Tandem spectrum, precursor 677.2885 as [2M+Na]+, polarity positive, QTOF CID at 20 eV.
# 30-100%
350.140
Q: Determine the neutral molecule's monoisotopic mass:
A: 327.1504
Q: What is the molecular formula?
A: C16H25NO4S
Q: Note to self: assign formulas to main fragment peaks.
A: 350.140 C16H25NNaO4S+
